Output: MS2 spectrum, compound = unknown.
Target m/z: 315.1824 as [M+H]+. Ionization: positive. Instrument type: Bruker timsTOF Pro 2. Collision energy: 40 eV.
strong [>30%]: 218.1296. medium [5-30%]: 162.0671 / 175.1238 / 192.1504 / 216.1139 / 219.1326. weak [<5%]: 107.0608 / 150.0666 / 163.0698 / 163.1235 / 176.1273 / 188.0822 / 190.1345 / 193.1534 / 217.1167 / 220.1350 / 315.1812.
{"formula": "C17H22N4O2", "groups": "urea; pyridine; piperidine; furan", "smiles": "c1cc(CNC(=O)NCc2ccco2)cnc1N1CCCCC1"}
